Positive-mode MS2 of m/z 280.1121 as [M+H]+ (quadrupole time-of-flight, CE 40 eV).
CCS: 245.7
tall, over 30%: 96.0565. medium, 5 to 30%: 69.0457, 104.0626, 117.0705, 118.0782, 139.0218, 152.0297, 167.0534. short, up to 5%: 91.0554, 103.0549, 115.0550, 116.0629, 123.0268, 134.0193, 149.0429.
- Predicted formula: C13H17N3O2S
- Translate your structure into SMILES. CC(C)c1ccc(S(=O)(=O)Cc2cnn(C)n2)cc1
